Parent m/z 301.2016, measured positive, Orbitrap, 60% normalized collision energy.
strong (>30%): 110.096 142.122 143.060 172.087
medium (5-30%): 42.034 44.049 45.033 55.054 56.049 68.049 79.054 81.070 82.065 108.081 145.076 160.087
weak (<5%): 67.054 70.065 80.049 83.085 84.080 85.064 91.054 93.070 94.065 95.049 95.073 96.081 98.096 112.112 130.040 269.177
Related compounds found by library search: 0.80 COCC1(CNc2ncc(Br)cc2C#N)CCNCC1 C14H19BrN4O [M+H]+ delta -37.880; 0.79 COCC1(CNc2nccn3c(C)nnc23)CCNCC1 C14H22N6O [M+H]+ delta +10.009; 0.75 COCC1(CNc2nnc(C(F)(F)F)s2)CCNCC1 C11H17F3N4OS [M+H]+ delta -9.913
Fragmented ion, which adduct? [M+H]+
What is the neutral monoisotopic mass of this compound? 300.1950
Formula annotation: C17H24N4O
Fragment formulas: 172.087 C10H10N3+; 145.076 C9H9N2+; 143.060 C9H7N2+; 142.122 C8H16NO+; 110.096 C7H12N+; 82.065 C5H8N+; 81.070 C6H9+; 42.034 C2H4N+
Index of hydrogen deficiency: 8
Structure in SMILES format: COCC1(CNc2nc3ccccc3nc2C)CCNCC1
